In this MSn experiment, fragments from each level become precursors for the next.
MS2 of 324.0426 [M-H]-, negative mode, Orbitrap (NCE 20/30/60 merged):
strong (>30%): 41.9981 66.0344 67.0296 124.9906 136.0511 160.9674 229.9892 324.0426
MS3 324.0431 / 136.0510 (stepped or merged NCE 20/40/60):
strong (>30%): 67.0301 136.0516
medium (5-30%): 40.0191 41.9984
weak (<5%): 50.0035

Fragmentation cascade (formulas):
C13H12Cl2N5O-, minus C7H6Cl2N2 gives C6H6N3O-
{"formula": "C13H13Cl2N5O", "smiles": "O=C(c1ccn[nH]1)N1CCN(c2ncc(Cl)cc2Cl)CC1"}
